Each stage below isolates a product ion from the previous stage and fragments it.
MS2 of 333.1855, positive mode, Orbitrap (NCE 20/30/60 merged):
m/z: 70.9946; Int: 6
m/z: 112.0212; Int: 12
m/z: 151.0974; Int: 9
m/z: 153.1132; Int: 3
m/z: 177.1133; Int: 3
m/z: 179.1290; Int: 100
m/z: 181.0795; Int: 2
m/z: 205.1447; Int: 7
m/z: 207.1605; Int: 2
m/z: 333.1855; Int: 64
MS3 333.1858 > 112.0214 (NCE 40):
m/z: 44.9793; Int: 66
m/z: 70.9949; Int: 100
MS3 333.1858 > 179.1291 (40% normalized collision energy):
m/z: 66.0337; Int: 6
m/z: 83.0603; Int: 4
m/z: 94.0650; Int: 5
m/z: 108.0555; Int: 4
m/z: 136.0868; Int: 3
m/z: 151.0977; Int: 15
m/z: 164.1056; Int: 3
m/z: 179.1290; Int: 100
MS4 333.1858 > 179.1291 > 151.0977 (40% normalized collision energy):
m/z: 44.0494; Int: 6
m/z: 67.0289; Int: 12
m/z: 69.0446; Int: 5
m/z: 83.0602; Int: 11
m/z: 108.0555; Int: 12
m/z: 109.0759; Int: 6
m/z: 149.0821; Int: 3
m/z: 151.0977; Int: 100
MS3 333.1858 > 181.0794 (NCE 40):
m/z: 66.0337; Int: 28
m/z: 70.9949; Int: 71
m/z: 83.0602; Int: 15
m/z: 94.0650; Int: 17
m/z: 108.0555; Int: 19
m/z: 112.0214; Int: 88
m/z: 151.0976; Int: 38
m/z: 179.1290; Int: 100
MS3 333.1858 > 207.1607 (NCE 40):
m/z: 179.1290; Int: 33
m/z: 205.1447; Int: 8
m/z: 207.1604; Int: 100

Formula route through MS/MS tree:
C16H25N6S+ -(C11H19N5)-> C5H6NS+
C16H25N6S+ -(C7H10N2S)-> C9H15N4+ -(C2H4)-> C7H11N4+
C16H25N6S+ -(C7H12N4)-> C9H13N2S+
C16H25N6S+ -(C5H6N2S)-> C11H19N4+
Adduct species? [M+H]+
What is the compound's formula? C16H24N6S
Structure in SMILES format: CCNc1cc(C)nc(N2CCN(Cc3csc(C)n3)CC2)n1
